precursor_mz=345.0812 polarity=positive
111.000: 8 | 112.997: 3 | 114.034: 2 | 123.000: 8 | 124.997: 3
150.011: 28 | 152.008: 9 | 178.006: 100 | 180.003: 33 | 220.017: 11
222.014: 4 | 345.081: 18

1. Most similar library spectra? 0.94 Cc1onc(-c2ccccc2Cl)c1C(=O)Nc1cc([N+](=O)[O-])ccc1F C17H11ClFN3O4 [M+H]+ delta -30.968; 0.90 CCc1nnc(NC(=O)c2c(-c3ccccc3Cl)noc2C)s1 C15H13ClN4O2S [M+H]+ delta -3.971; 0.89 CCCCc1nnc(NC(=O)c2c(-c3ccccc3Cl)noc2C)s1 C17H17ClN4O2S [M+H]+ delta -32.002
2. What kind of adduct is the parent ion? [M+H]+
3. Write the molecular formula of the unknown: C18H14ClFN2O2
4. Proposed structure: Cc1ccc(F)c(NC(=O)c2c(-c3ccccc3Cl)noc2C)c1
5. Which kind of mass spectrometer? Bruker timsTOF Pro 2
6. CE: stepped 20/40/60 eV
7. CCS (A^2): 174.1
